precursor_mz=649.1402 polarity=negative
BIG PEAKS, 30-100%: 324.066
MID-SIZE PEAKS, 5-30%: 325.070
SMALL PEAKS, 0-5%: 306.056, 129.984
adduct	[2M-H]-
formula	C13H15N3O5S
precursor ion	C26H29N6O10S2-
fragments	324.066 C13H14N3O5S-, 306.056 C13H12N3O4S-
rdbe	8
groups	carboxylic acid; methoxy; aniline nitrogen; sulfonamide; benzene ring; imidazole
smiles	COc1ccc(CCC(=O)O)cc1NS(=O)(=O)c1c[nH]cn1
name	3-[3-(1H-imidazole-4-sulfonamido)-4-methoxyphenyl]propanoic acid
instrument	Bruker timsTOF Pro 2
collision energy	40 eV
ccs	225.0
